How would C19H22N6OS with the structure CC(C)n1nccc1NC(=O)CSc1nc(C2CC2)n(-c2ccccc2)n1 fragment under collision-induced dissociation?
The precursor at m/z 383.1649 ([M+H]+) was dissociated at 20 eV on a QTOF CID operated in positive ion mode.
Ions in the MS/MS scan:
126.1030	19	C6H12N3+
230.0752	2	C12H12N3S+
258.0700	100	C13H12N3OS+
341.1189	23	C16H17N6OS+
383.1652	73	C19H23N6OS+
CCS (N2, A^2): 196.3
